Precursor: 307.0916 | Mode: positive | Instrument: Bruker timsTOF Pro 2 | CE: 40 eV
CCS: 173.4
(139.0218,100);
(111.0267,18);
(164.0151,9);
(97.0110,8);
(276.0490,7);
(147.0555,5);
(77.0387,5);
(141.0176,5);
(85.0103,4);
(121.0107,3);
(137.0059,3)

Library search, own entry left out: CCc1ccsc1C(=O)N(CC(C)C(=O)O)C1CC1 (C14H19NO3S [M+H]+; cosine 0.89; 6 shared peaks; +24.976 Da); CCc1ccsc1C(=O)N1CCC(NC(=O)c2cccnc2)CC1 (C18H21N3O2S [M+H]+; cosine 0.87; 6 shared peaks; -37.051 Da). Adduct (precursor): [M+H]+. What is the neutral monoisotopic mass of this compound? 306.0838. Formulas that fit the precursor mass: C15H15FN2O2S (+1.6 ppm), C14H17ClF2O3 (+2.9 ppm), C7H14ClF3N6O2 (+8.0 ppm); 60 CHNOPSFCl formulas within 10 ppm. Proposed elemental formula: C15H15FN2O2S. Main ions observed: 276.0490 C14H11FNO2S+, 164.0151 C8H3FNO2+, 147.0555 C8H7N2O+, 121.0107 C7H5S+, 111.0267 C6H7S+, 97.0110 C5H5S+, 85.0103 C4H5S+, 77.0387 C6H5+. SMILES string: CCc1ccsc1C(=O)Nc1ccc(F)c(C(=O)NC)c1. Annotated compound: 3-ethyl-N-[4-fluoro-3-(methylcarbamoyl)phenyl]thiophene-2-carboxamide.
